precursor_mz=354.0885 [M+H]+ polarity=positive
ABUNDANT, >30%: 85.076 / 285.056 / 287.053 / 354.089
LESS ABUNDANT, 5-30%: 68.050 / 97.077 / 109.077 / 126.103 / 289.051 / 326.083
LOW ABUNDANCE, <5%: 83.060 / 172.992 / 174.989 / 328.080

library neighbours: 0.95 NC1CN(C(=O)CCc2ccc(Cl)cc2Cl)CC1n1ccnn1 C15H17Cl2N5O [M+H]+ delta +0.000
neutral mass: 353.0810
candidate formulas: C15H17Cl2N5O (+0.6 ppm), C10H22ClF2N3O2S2 (+0.6 ppm), C10H19N5O5S2 (-4.4 ppm), C10H23Cl2FN3O3P (-7.3 ppm), C10H21F2NO6S2 (+9.6 ppm); 107 CHNOPSFCl formulas within 10 ppm
formula: C15H17Cl2N5O
precursor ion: C15H18Cl2N5O+
smiles: C(=O)(CCc1ccc(Cl)c(Cl)c1)N1CC(N)C(n2ccnn2)C1
instrument: Bruker timsTOF Pro 2
collision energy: 20 eV
ccs: 171.3
